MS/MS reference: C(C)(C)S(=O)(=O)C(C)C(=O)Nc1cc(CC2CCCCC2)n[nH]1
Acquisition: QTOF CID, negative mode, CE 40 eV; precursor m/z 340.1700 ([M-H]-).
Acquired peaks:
# S [over 30%]
204.1144 [C11H14N3O-]
# M [5 to 30%]
93.0022 [C2H5O2S-], 121.0287, 178.1355 [C10H16N3-]
# W [up to 5%]
63.9631 [O2S-], 232.1449 [C13H18N3O-]
Collision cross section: 190.4
